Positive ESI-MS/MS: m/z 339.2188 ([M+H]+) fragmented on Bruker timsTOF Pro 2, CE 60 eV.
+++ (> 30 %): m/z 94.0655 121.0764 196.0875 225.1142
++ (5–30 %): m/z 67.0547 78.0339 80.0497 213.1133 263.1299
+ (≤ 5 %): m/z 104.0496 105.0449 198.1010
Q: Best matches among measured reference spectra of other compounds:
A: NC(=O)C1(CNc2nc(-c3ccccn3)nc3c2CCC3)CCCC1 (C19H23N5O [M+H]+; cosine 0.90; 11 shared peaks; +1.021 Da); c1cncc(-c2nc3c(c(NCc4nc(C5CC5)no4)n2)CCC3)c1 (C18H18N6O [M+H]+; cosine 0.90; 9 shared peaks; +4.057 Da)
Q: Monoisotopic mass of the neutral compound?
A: 338.2107
Q: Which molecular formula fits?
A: C20H26N4O
Q: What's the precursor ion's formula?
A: C20H27N4O+
Q: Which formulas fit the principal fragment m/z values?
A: 225.1142 C13H13N4+; 196.0875 C12H10N3+; 121.0764 C7H9N2+; 94.0655 C6H8N+; 78.0339 C5H4N+
Q: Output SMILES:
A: CCCC1(O)CCN(c2nc(-c3ccccn3)nc3c2CCC3)CC1
